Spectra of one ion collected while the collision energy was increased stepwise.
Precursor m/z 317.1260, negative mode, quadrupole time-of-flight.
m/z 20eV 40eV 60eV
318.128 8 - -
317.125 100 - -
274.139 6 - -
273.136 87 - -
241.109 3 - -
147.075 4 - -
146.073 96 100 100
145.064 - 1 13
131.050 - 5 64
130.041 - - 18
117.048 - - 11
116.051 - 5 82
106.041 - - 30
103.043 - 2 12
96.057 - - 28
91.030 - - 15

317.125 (C15H17N4O4-) is most intense at low collision energy but is overtaken by 146.073 (C8H8N3-) at high collision energy.
1. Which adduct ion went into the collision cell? [M-H]-
2. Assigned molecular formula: C15H18N4O4
3. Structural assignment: OC(=O)C1(OC)CCN(C(=O)c2cnc3cc(C)nn3c2C)C1
4. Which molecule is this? 1-{2,7-dimethylpyrazolo[1,5-a]pyrimidine-6-carbonyl}-3-methoxypyrrolidine-3-carboxylic acid
